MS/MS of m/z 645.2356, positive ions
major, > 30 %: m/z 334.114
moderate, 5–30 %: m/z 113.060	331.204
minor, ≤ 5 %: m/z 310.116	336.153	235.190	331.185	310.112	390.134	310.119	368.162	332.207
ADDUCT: [2M+Na]+
FORMULA: C15H16F3N3O
FRAGMENTS: 334.114 C15H16F3N3NaO+; 310.116 C15H15F3N3O+
INSTRUMENT: Bruker timsTOF Pro 2
COLLISION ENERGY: stepped 20/40/60 eV
CCS: 245.9
